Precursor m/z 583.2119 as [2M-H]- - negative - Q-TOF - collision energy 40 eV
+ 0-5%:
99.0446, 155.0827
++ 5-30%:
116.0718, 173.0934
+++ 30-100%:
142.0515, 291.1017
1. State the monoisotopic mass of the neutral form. 292.1093
2. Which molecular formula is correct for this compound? C11H20N2O5S
3. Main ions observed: 291.1017 C11H19N2O5S-, 173.0934 C7H13N2O3-, 142.0515 C6H8NO3-, 116.0718 C5H10NO2-
4. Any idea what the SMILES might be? CC(C)C(NC(=O)N(C)C1CCS(=O)(=O)C1)C(=O)O
5. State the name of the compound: (2R)-2-{[(1,1-dioxo-1lambda6-thiolan-3-yl)(methyl)carbamoyl]amino}-3-methylbutanoic acid
